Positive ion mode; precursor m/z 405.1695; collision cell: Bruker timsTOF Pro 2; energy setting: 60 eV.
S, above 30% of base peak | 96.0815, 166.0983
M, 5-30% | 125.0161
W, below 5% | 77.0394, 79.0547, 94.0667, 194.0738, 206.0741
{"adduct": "[M+H]+", "formula": "C20H25ClN4O3", "smiles": "O=C(Cn1nc2n(c1=O)CCCCC2)N1CCC(O)(Cc2ccc(Cl)cc2)C1"}
